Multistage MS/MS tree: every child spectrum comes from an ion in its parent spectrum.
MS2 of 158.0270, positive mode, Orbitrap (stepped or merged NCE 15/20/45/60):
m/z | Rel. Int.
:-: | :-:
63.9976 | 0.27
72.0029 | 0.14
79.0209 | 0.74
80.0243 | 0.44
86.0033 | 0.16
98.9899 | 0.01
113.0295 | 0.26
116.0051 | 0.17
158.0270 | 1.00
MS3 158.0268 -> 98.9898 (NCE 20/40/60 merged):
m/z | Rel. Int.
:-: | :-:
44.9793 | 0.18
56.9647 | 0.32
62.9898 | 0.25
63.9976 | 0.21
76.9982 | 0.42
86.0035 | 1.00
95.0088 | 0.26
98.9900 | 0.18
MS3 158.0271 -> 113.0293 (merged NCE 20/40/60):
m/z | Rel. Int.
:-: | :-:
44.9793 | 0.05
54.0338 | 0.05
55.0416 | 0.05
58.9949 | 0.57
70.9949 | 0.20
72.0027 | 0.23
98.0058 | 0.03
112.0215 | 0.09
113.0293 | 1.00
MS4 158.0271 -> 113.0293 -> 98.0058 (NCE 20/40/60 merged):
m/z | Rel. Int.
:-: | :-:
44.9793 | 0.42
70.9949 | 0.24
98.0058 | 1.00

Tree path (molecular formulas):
C6H8NO2S+ -(C2H5NO)-> C4H3OS+
C6H8NO2S+ -(CHO2)-> C5H7NS+ -(CH3)-> C4H4NS+
ADDUCT: [M+H]+
FORMULA: C6H7NO2S
SMILES: Cc1ncc(CC(=O)O)s1
